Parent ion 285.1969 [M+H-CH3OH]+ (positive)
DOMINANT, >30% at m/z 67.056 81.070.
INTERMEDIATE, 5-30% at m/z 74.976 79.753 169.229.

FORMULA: C19H28N2O2
GROUPS: amide, methoxy, aniline nitrogen, benzene ring
SMILES: COC1CCCC(CC(=O)N2CCCN(C)c3ccccc32)C1
INSTRUMENT: Bruker timsTOF Pro 2
COLLISION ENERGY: 40 eV
CCS: 164.7
